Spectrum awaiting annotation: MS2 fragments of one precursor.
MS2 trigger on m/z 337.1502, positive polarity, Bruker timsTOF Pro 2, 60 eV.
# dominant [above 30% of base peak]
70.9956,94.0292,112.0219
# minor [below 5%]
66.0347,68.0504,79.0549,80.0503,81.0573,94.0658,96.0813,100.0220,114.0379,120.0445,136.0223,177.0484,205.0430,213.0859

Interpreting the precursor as [M+H]+ gives M = 337.1502 - 1.0073, i.e. 336.1429 Da.
Accurate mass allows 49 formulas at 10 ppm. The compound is C16H21FN4OS (+2.7 ppm, 8 rings plus double bonds).
Annotated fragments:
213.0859 C10H14FN2S+, loss of C6H8N2O
112.0219 C5H6NS+, loss of C11H16FN3O
96.0813 C6H10N+, loss of C10H12FN3OS
94.0292 C5H4NO+, loss of C11H18FN3S
Substructure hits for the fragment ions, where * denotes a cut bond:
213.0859 *CC1CC(F)CN1Cc1csc(C)n1
112.0219 *Cc1csc(C)n1
94.0292 *C(=O)c1cc[nH]c1
Verdict: Cc1nc(CN2CC(F)CC2CN(C)C(=O)c2cc[nH]c2)cs1 (formula C16H21FN4OS).
This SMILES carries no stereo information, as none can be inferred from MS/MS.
